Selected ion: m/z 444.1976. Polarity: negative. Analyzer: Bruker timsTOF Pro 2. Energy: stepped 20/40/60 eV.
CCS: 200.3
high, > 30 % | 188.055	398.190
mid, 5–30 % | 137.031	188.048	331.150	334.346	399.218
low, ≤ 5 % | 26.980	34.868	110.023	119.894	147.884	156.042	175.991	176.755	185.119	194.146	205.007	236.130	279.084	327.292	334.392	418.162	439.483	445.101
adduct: [M+HCOO]-
candidate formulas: C18H29N3O7 (-2.9 ppm), C22H29N3O2S (+3.4 ppm), C24H30ClNO2 (+7.2 ppm), C16H34FN3O3S2 (-7.9 ppm), C18H38ClNO2S2 (-9.6 ppm); 77 CHNOPSFCl formulas within 10 ppm
formula: C22H29N3O2S
fragments: 398.190 C22H28N3O2S-; 331.150 C18H23N2O2S-; 188.055 C11H10NS-; 137.031 C7H7NS-
groups: amide; piperidine; thiophene
smiles: CC(C)C(=O)NCC1CCCN(C(=O)c2c(-n3cccc3)sc3c2CCC3)C1
